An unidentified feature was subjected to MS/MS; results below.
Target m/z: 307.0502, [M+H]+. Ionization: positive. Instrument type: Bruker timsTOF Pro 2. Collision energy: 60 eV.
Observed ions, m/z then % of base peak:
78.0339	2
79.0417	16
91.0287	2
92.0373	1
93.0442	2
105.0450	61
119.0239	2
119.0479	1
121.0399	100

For [M+H]+ the neutral molecule weighs 307.0502 - 1.0073 = 306.0429.
Formula: C12H10N4O4S, +2.1 ppm, RDBE 10 (one of 80 candidates at 10 ppm).
Assign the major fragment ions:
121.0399 C6H5N2O+, loss of C6H6N2O3S
105.0450 C6H5N2+, loss of C6H6N2O4S
79.0417 C5H5N+, loss of C7H6N3O4S
Fragments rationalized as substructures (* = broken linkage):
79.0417 *c1ccncc1
The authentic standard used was 2-methyl-5-[3-(pyridin-4-yl)-1,2,4-oxadiazol-5-yl]furan-3-sulfonamide, C12H10N4O4S, SMILES c1cc(-c2noc(-c3cc(S(N)(=O)=O)c(C)o3)n2)ccn1.
